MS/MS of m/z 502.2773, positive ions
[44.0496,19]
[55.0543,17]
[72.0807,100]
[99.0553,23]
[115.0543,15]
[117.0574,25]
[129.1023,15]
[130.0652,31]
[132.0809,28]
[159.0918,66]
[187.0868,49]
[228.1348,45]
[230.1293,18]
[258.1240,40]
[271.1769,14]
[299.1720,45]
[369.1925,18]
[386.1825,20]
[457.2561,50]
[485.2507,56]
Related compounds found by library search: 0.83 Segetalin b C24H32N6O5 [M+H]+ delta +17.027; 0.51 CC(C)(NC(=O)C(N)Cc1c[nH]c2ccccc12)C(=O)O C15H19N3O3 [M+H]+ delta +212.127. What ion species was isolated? [M+NH4]+. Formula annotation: C24H32N6O5. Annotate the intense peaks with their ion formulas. 485.2507 C24H33N6O5+, 457.2561 C23H33N6O4+, 159.0918 C10H11N2+, 130.0652 C9H8N+, 72.0807 C4H10N+. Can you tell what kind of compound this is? Organic acids and derivatives > Carboxylic acids and derivatives > Amino acids, peptides, and analogues. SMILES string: CC1NC(=O)CNC(=O)C(C(C)C)NC(=O)C(C)NC(=O)C(Cc2c[nH]c3ccccc23)NC1=O. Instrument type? Orbitrap ID-X, MSn scans merged into one pseudo-MS2. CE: NCE 15/20/30/40/60 merged.
